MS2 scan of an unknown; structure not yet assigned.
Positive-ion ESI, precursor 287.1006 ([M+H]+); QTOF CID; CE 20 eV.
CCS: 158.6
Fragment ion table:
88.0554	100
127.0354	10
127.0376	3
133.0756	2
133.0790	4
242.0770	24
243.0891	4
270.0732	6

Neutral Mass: 286.0929
Formula: C13H13F3N2O2
Groups: amide, benzene ring, pyrrolidine, aryl fluoride
Smiles: NC(=O)C1CC(F)CN1C(=O)Cc1ccc(F)cc1F
